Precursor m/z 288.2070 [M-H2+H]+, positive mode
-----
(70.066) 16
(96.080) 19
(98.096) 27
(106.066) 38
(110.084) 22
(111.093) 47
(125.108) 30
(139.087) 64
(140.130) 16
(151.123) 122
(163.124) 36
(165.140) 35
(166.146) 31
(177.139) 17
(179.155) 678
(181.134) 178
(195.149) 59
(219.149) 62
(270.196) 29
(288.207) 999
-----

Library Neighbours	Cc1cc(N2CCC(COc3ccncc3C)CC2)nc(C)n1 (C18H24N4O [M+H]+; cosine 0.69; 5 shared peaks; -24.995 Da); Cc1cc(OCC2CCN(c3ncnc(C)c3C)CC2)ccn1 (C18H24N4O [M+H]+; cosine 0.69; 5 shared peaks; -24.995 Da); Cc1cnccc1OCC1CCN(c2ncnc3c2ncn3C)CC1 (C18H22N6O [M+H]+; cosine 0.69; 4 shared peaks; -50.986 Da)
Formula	C17H27N3O
Groups	amide; tertiary amine; pyridine; pyrrolidine
Name	N-methyl-N-[2-methyl-1-(pyrrolidin-1-yl)propan-2-yl]-3-(pyridin-4-yl)propanamide
Smiles	CN(C(=O)CCc1ccncc1)C(C)(C)CN1CCCC1
Instrument	Bruker timsTOF Pro 2
Collision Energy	stepped 20/40/60 eV
Ccs	165.2
